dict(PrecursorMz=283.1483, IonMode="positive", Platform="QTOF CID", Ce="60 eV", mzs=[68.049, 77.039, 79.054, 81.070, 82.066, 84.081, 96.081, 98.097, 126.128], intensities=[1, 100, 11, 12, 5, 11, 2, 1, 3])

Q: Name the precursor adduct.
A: [M+H]+
Q: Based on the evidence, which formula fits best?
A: C14H22N2O2S
Q: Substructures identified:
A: tertiary amine, sulfonamide, benzene ring
Q: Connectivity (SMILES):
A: CN(C)C1CCCCC1NS(=O)(=O)c1ccccc1
